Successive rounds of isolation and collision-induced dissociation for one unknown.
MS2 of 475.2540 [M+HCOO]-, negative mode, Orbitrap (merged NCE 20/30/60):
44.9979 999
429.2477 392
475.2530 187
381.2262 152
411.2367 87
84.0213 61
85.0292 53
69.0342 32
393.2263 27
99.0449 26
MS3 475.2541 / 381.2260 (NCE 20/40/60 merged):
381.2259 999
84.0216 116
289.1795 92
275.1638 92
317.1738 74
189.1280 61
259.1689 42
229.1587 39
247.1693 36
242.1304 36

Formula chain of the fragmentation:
C23H39O10-, minus C2H6O4 gives C21H33O6-
{"formula": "C22H38O8", "smiles": "COC1OC(OC)C(O)(CCC2(C)C(C)CCC3(C)C2CC(O)C(O)C32CO2)C1O"}
